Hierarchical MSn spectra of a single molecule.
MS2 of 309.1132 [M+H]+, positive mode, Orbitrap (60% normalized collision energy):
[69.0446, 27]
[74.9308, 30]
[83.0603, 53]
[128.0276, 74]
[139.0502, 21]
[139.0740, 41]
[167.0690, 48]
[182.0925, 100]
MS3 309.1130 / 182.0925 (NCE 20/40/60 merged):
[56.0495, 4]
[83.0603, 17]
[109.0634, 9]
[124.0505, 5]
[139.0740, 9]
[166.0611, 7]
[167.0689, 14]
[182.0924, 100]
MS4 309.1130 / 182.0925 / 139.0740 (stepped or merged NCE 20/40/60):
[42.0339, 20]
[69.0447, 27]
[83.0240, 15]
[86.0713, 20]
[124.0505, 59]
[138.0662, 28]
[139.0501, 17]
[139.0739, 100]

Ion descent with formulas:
C12H17N6O2S+, minus C4H5N3S gives C8H12N3O2+, minus C2H3O gives C6H9N3O+
Proposed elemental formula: C12H16N6O2S. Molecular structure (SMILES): COc1cc(OC)nc(N2CCN(c3cnsn3)CC2)n1.
